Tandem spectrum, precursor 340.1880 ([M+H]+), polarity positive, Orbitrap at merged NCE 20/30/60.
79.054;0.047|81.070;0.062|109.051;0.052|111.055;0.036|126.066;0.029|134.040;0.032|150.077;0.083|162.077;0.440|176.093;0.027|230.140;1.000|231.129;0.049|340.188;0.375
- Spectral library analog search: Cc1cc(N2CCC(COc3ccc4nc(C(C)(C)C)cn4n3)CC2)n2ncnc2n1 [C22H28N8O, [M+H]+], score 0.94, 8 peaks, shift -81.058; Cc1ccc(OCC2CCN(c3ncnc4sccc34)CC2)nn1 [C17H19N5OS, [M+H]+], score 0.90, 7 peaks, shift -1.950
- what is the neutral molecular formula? C17H21N7O
- Assign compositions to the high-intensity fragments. 230.140 C12H16N5+; 162.077 C7H8N5+; 150.077 C6H8N5+; 111.055 C5H7N2O+; 81.070 C6H9+; 79.054 C6H7+
- Present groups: piperidine, pyrimidine
- Structure, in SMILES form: Cc1cc(OCC2CCN(c3cc(C)nc4ncnn34)CC2)ncn1
